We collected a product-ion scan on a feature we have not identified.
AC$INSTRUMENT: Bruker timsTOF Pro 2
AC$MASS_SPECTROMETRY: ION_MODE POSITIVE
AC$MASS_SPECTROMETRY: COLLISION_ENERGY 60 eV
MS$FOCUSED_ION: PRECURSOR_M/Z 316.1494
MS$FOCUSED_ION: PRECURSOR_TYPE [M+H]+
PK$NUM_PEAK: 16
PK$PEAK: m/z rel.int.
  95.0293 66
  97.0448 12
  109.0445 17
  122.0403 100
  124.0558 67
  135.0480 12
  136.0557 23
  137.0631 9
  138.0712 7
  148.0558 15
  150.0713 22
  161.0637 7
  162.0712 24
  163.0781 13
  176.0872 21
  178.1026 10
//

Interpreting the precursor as [M+H]+ gives M = 316.1494 - 1.0073, i.e. 315.1421 Da.
34 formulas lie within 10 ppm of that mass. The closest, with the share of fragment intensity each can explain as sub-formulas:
C12H16F3N7 +0.6 ppm, 100%
C22H18FN -0.6 ppm, 100%
C14H22FN3O2S +1.4 ppm, 100%
C19H19F2NO -4.3 ppm, 100%
Fragment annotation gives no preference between C14H22FN3O2S and C12H16F3N7; C14H22FN3O2S is the formula (+1.4 ppm, RDBE 5).
Identify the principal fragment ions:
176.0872 C11H11FN+, loss of C3H12N2O2S
162.0712 C10H9FN+, loss of C4H14N2O2S
150.0713 C9H9FN+, loss of C5H14N2O2S
136.0557 C8H7FN+, loss of C6H16N2O2S
124.0558 C7H7FN+, loss of C7H16N2O2S
122.0403 C7H5FN+, loss of C7H18N2O2S
95.0293 C6H4F+, loss of C8H19N3O2S
Assigned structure CN(C)S(=O)(=O)N(C)C1CCN(c2ccc(F)cc2)CC1; molecular formula C14H22FN3O2S.
